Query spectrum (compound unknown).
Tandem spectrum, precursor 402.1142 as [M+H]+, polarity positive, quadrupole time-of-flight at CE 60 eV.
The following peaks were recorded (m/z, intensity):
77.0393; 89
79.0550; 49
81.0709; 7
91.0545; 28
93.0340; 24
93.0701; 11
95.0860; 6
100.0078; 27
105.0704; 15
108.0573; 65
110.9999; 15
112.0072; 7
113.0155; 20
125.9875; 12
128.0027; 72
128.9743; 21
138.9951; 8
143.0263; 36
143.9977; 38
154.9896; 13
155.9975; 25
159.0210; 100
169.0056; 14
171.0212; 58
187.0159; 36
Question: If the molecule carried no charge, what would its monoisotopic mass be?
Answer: 401.1064
Question: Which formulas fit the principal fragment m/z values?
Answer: 171.0212 C8H8ClO2+; 159.0210 C7H8ClO2+; 143.0263 C7H8ClO+; 113.0155 C6H6Cl+; 93.0340 C6H5O+; 91.0545 C7H7+; 79.0550 C6H7+; 77.0393 C6H5+
Question: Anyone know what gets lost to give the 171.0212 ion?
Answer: C10H17NO3S
Question: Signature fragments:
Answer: 77.0393 = phenyl
Question: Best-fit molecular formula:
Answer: C18H24ClNO5S
Question: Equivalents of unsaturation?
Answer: 7
Question: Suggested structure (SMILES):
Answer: COc1cc(Cl)c(S(=O)(=O)N2CC3(CCOCC3)C2C2CC2)cc1OC
